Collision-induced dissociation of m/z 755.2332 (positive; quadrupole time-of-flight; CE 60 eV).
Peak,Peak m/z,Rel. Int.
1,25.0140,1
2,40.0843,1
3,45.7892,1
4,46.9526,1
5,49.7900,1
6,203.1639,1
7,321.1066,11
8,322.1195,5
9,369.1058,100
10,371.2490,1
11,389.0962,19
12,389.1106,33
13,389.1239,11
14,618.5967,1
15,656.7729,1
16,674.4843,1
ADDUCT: [2M+Na]+
FORMULA: C18H20F2N2O2S
FRAGMENTS: 389.1106 C18H20F2N2NaO2S+
RDBE: 9
SMILES: Cc1cnc(C2CCN(C(=O)Cc3ccc(OC(F)F)cc3)CC2)s1
